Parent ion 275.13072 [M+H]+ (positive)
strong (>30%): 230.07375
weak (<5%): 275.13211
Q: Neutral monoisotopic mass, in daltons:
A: 274.1237
Q: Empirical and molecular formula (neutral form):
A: C16H19ClN2
Q: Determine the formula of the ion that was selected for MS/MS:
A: C16H20ClN2+
Q: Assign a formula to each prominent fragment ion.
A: 230.07375 C14H13ClN+
Q: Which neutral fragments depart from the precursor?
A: C2H7N (dimethylamine or ethylamine) to 230.07375
Q: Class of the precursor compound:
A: Organoheterocyclic compounds > Pyridines and derivatives > Pheniramines
Q: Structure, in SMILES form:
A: CN(C)CCC(c1ccc(Cl)cc1)c1ccccn1
Q: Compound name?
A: Dexchlorpheniramine
Q: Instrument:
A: Orbitrap ID-X
Q: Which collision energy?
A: NCE 20
